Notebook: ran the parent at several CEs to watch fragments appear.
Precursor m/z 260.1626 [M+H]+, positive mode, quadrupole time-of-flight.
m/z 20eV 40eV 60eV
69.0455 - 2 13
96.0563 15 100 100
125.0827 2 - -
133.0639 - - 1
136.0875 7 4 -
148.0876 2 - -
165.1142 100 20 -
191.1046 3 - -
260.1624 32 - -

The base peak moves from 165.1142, C8H13N4+, at the lowest energy to 96.0563, C4H6N3+, at the highest.
What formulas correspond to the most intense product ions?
165.1142 C8H13N4+, 96.0563 C4H6N3+
Proposed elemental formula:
C12H17N7
Can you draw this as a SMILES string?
Cn1ncc(CN2CCCC2c2ccc(N)nn2)n1
